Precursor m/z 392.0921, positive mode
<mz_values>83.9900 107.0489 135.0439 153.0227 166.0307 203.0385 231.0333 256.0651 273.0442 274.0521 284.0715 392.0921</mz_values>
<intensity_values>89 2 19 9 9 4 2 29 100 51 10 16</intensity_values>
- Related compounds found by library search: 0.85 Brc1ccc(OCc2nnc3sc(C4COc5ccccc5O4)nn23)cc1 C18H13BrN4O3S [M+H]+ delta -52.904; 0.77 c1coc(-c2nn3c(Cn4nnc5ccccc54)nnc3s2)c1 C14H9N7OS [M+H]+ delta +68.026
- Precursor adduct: [M+H]+
- Deduce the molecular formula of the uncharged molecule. C18H13N7O2S
- Annotate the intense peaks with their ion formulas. 284.0715 C12H10N7S+, 273.0442 C12H9N4O2S+, 166.0307 C6H6N4S+, 153.0227 C5H5N4S+, 135.0439 C8H7O2+
- Structure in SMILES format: c1cccc2c1OCC(c1nn3c(Cn4nnc5ccccc54)nnc3s1)O2
- MS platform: Orbitrap ID-X
- Collision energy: 30% (normalized)
